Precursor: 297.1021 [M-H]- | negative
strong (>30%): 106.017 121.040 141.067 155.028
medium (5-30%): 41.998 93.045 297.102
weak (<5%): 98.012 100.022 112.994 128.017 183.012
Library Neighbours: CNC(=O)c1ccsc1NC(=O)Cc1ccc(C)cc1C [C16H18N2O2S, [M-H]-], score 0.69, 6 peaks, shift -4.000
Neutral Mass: 298.1100
Formula: C12H18N4O3S
Fragments: 155.028 C6H7N2OS-, 141.067 C6H9N2O2-, 121.040 C6H5N2O-
Rdbe: 6
Smiles: CNC(=O)c1ccsc1NC(=O)NC(C(N)=O)C(C)C
Instrument: Orbitrap ID-X
Collision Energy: merged NCE 15/20/60
